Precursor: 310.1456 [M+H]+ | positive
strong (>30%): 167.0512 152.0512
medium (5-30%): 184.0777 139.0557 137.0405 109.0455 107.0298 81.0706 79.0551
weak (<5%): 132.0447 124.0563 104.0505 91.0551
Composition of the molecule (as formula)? C16H20FNO4. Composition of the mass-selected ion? C16H21FNO4+. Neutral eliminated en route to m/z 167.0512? C7H13NO2. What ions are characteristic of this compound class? 109.0455 = fluorobenzyl. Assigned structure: COCc1cc(C(=O)NC2CCC(C(=O)O)CC2)ccc1F. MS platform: Bruker timsTOF Pro 2. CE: 40 eV. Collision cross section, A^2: 177.3.
